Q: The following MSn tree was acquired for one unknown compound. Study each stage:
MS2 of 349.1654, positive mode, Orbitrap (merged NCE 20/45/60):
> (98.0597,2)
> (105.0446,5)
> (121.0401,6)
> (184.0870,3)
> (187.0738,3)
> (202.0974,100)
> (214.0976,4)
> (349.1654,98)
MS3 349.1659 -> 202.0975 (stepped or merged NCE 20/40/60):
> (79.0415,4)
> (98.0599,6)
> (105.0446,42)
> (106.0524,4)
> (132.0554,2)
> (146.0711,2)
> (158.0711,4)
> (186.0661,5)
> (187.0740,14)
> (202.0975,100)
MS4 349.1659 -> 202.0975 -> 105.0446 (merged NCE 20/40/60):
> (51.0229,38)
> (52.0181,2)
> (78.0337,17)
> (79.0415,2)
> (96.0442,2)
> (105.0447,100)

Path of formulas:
C20H21N4O2+ -(C9H9NO)-> C11H12N3O+ -(C5H7NO)-> C6H5N2+
1. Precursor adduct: [M+H]+
2. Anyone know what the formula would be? C20H20N4O2
3. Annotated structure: CCc1cc(=O)n(CC(=O)Nc2ccccc2C)c(-c2ccncc2)n1
